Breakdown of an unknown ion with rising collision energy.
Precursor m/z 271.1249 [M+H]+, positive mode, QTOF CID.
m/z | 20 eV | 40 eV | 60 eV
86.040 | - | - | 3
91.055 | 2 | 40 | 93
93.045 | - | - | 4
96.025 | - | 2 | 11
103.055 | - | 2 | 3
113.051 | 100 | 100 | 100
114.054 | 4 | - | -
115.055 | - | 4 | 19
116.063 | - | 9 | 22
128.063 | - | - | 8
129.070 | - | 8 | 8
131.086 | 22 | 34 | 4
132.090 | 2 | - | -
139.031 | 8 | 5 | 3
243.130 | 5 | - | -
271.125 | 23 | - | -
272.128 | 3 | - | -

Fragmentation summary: 131.086 C10H11+, 116.063 C9H8+, 115.055 C9H7+, 113.051 C5H6FN2+, 96.025 C5H3FN+, 91.055 C7H7+. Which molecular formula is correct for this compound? C16H15FN2O. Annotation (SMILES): O=C(Nc1ccncc1F)C(c1ccccc1)C1CC1.
